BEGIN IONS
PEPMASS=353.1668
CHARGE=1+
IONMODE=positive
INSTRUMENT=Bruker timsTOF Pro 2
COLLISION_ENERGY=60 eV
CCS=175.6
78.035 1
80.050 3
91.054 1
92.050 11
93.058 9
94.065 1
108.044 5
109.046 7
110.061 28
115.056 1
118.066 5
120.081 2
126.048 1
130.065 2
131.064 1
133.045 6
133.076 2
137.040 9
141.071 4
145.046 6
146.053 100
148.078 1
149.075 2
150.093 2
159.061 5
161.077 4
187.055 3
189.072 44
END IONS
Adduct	[M+H]+
Formula	C21H21FN2O2
Fragments	189.072 C12H10FO+, 146.053 C10H7F+, 109.046 C7H6F+, 93.058 C6H7N+, 92.050 C6H6N+
Smiles	c1c(F)ccc(-c2ccc(CNC3CCOC3c3cccnc3)o2)c1C
